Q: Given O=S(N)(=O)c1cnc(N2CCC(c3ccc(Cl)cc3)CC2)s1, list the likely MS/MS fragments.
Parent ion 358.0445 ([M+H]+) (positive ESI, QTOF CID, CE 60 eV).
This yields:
peak_list = {
    191.9898: (100, "C4H6N3O2S2+"),
    125.0157: (23, "C7H6Cl+"),
    113.0176: (19, "C4H5N2S+"),
    112.0092: (19, "C4H4N2S+"),
    115.0546: (18, "C9H7+"),
    129.0701: (17, "C10H9+"),
    116.0623: (17, "C9H8+"),
    164.9792: (16, "C3H5N2O2S2+"),
    111.0014: (12, "C4H3N2S+"),
    86.0064: (11, "C3H4NS+"),
    84.9985: (9, "C3H3NS+"),
    128.0623: (8, "C10H8+"),
    189.9745: (8, "C4H4N3O2S2+"),
    151.0312: (6, "C9H8Cl+"),
    99.0017: (5, "C3H3N2S+"),
    218.0057: 4,
    147.9525: (4, "C3H2NO2S2+"),
    137.0165: (4, "C6H5N2S+"),
    83.9903: (3, "C3H2NS+"),
    139.0319: (3, "C6H7N2S+")
}
Ion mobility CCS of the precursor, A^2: 188.2
